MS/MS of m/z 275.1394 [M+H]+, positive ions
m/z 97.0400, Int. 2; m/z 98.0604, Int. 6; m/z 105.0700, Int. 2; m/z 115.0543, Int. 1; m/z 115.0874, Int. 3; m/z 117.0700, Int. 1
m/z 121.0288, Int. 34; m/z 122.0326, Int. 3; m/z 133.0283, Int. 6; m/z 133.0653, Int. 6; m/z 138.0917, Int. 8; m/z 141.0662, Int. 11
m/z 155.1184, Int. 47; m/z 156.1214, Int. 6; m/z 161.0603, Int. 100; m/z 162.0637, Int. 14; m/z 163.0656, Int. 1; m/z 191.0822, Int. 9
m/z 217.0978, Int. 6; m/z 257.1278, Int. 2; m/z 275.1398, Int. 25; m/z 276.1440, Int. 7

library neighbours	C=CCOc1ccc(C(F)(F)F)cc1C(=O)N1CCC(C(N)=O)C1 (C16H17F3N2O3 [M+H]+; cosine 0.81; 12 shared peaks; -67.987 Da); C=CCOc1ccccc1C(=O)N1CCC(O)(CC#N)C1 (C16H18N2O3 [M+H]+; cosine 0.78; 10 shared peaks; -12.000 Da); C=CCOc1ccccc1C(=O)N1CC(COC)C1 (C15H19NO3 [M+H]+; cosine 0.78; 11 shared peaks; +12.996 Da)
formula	C15H18N2O3
fragments	161.0603 C10H9O2+; 141.0662 C6H9N2O2+; 121.0288 C7H5O2+
smiles	C=CCOc1ccccc1C(=O)NCC1CCC(=O)N1
instrument	Bruker timsTOF Pro 2
collision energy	20 eV
ccs	162.9
